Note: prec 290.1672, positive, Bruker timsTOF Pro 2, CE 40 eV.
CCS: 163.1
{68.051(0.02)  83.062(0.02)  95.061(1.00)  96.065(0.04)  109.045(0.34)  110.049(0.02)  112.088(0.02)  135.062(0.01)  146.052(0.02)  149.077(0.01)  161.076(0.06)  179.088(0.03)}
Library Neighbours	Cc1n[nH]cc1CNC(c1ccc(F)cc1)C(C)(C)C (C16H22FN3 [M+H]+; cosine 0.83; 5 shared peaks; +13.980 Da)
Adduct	[M+H]+
Formula	C16H20FN3O
Fragments	161.076 C11H10F+; 109.045 C7H6F+; 95.061 C5H7N2+
Rdbe	8
Smiles	Cc1c[nH]c(CNC(=O)CC(C)Cc2cccc(F)c2)n1
Name	4-(3-fluorophenyl)-3-methyl-N-[(4-methyl-1H-imidazol-2-yl)methyl]butanamide
